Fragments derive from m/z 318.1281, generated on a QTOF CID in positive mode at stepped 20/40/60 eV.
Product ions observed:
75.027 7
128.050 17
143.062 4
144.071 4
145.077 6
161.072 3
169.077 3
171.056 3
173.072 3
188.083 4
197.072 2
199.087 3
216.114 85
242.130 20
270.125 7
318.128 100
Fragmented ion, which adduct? [M+H]+. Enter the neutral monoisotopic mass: 317.1198. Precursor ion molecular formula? C16H20N3O2S+. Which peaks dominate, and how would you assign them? 270.125 C15H16N3O2+; 242.130 C14H16N3O+; 216.114 C12H14N3O+; 128.050 C9H6N+; 75.027 C3H7S+. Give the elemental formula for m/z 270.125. C15H16N3O2+. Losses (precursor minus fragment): CH4S (methanethiol) to 270.125. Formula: C16H19N3O2S. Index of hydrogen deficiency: 9. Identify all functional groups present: amide; thioether; benzene ring; pyridine. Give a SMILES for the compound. CCNC(=O)c1cc(NC(=O)C(C)SC)nc2ccccc12.
